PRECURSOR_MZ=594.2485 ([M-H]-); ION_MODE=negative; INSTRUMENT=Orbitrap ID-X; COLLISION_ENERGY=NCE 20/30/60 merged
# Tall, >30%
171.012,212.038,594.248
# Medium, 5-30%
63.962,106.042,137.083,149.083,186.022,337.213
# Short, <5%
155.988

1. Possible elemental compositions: C30H38N5O6P (-0.3 ppm), C26H35F2N7O7 (-1.4 ppm), C29H37N7O5S (-3.2 ppm), C19H42ClN7O12 (-3.7 ppm); 229 CHNOPSFCl formulas within 5 ppm
2. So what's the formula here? C29H37N7O5S
3. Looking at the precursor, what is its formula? C29H36N7O5S-
4. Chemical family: Diazanaphthalenes
5. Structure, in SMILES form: C(Nc1nc(C)nc(N2CCC(c3ccc4c(n3)NCCC4)CC2)c1C)C(NS(=O)(=O)c1ccc(OC)cc1)C(=O)O
